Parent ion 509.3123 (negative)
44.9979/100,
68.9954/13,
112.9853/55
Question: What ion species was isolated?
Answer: [M+HCOO]-
Question: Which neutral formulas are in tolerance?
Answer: C23H40F4N4O (+0.6 ppm), C27H44O6 (+0.7 ppm), C22H45ClN4O4 (+2.5 ppm), C21H40N10S (-3.7 ppm); 28 CHNOPSFCl formulas within 5 ppm
Question: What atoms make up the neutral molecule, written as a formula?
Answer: C27H44O6
Question: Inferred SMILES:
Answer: C(CC(C)(C)O)C(O)C(C)C1CCC2(O)C3=CC(=O)C4CC(O)C(O)CC4(C)C3CCC12C
Question: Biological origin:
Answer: Polypodium vulgare, Polypodium virginianum, among others
Question: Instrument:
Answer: Orbitrap ID-X
Question: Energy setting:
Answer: NCE 30%
